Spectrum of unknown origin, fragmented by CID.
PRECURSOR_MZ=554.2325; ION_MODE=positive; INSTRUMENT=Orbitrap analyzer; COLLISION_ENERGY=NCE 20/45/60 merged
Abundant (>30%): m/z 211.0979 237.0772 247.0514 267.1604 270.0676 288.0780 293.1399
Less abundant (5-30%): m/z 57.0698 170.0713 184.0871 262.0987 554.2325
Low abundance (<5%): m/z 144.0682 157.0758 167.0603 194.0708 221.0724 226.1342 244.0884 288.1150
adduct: [M+H]+
neutral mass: 553.2238
precursor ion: C30H29FN7O3+
fragments: 293.1399 C17H17N4O+; 288.0780 C14H11FN3O3+; 270.0676 C14H9FN3O2+; 267.1604 C16H19N4+; 262.0987 C13H13FN3O2+; 237.0772 C13H9N4O+; 211.0979 C12H11N4+; 57.0698 C4H9+
diagnostic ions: 57.0698 = butyl cation
formula: C30H28FN7O3
rdbe: 20
class: Ethers
groups: amide, urea, benzene ring, pyridine, pyrazole, aryl fluoride
name: Rebastinib
smiles: CNC(=O)c1cc(Oc2ccc(NC(=O)Nc3cc(C(C)(C)C)nn3-c3ccc4ncccc4c3)c(F)c2)ccn1
